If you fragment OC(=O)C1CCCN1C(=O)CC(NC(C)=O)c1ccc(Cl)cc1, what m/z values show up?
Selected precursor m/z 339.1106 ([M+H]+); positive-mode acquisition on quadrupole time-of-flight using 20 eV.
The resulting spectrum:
116.0709: 1.00; 224.0481: 0.43; 165.0111: 0.43; 182.0374: 0.41; 114.0551: 0.33; 280.0739: 0.22; 339.1115: 0.10; 70.0651: 0.09; 142.0506: 0.08
